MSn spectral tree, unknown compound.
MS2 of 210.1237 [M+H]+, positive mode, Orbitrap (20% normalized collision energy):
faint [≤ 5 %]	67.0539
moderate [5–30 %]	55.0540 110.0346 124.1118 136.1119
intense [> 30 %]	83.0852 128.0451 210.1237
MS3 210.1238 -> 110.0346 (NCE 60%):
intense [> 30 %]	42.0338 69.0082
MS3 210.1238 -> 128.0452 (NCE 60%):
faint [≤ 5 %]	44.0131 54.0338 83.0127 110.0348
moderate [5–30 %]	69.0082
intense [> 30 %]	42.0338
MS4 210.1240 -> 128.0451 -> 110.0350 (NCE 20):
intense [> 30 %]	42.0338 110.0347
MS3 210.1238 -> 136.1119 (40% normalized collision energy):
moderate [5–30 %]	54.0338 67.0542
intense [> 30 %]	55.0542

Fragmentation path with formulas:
C10H16N3O2+ -(C6H12O)-> C4H4N3O+
C10H16N3O2+ -(C6H10)-> C4H6N3O2+ -(H2O)-> C4H4N3O+
Predicted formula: C10H15N3O2. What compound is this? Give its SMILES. Cc1c(C(=O)O)nnn1CC1CCCC1.
